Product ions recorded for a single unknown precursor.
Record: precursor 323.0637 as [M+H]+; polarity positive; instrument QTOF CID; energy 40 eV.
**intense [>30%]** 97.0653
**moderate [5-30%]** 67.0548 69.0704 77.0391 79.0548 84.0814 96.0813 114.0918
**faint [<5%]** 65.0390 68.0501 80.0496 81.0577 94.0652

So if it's [M+H]+, the molecule itself is 323.0637 - 1.0073 = 322.0564 Da.
Mass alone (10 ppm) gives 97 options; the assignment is C12H16ClFN2O3S, error +3.1 ppm, RDBE 5.
Working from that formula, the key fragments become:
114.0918 C6H12NO+, loss of C6H5ClFNO2S
97.0653 C6H9O+, loss of C6H8ClFN2O2S
96.0813 C6H10N+, loss of C6H7ClFNO3S
69.0704 C5H9+, loss of C7H8ClFN2O3S
67.0548 C5H7+, loss of C7H10ClFN2O3S
Which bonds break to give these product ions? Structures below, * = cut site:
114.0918 *C1(CN)CCOCC1
97.0653 *CC1(*)CCOCC1
Spectrum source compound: NCC1(NS(=O)(=O)c2cc(F)cc(Cl)c2)CCOCC1, C12H16ClFN2O3S.
